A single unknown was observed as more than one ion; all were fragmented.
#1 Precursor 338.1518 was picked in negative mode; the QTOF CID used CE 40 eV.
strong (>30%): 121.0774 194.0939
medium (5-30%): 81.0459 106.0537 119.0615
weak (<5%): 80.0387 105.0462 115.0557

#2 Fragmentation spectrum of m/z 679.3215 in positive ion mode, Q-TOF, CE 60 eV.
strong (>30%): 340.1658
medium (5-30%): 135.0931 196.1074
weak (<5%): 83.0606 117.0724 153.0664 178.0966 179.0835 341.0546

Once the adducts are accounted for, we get 339.1591 from 338.1518 as [M-H]-; 339.1571 from 679.3215 as [2M+H]+.
- Proposed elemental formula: C19H21N3O3
- Write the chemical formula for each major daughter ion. from the [2M+H]+ precursor, 340.1658 C19H22N3O3+; 196.1074 C9H14N3O2+; 135.0931 C8H11N2+
- Assigned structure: Cn1cncc1C1CN(C(=O)C2CCc3ccccc32)CC1C(=O)O
- Library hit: (3RS,4RS)-1-[(1R)-2,3-dihydro-1H-indene-1-carbonyl]-4-(1-methyl-1H-imidazol-5-yl)pyrrolidine-3-carboxylic acid
